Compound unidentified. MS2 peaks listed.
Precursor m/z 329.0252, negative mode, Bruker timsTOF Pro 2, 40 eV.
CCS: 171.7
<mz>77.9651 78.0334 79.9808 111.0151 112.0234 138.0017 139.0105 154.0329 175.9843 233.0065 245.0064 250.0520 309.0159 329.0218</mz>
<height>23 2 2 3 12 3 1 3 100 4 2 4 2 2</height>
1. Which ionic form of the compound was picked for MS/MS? [M-H]-
2. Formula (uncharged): C10H13F3N2O3S2
3. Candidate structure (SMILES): c1(C)cc(S(N)(=O)=O)sc1C(=O)N(C)CCC(F)(F)F
